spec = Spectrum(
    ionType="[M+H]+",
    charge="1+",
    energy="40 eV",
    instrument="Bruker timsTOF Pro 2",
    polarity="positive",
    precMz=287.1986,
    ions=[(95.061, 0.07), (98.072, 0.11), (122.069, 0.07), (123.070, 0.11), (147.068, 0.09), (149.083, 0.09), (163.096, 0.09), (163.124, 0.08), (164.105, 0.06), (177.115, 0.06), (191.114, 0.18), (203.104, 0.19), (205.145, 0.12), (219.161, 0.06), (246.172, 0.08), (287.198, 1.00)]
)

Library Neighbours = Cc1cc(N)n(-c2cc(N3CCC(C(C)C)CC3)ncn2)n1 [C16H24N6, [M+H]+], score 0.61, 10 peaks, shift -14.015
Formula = C15H22N6
Precursor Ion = C15H23N6+
Rdbe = 8
Smiles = Cc1cc(N)n(-c2cc(N3CCCCCCC3)ncn2)n1
